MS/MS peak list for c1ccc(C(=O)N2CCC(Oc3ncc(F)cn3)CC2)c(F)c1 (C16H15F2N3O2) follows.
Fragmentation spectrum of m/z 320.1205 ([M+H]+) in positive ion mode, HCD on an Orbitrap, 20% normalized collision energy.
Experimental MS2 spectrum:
strong (>30%): 206.097 [C12H13FNO+]
medium (5-30%): 115.030 [C4H4FN2O+] 123.024 [C7H4FO+]
